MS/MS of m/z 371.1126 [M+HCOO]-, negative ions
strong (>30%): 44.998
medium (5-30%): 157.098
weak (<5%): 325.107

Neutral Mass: 326.1146
Formula: C14H19ClN4O3
Smiles: CNC(=O)CC1CN(C(=O)NCc2ncccc2Cl)CC1O
Instrument: Orbitrap ID-X
Collision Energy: 20% (normalized)
